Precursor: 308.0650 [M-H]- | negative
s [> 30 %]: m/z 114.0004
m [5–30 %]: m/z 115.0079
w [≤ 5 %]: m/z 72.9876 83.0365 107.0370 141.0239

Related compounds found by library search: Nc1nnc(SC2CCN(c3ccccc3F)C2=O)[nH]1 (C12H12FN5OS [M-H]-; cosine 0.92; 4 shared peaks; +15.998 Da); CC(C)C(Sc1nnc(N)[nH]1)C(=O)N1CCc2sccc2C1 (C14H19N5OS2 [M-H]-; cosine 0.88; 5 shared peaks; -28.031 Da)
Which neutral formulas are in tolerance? C12H21ClNO2PS (+1.2 ppm), C12H15N5OS2 (+1.5 ppm), C9H11ClF3N7 (+2.0 ppm), C9H16FN5O2S2 (-2.2 ppm), C10H6F3N9 (+7.9 ppm); 57 CHNOPSFCl formulas within 10 ppm
Formula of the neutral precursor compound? C12H15N5OS2
Which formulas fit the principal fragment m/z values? 115.0079 C2H3N4S-; 114.0004 C4H4NOS-; 83.0365 C2H3N4-
Structure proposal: CC(Sc1nnc(N)[nH]1)C(=O)N1CCc2sccc2C1
Instrument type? Bruker timsTOF Pro 2
CE: 60 eV
CCS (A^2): 171.5
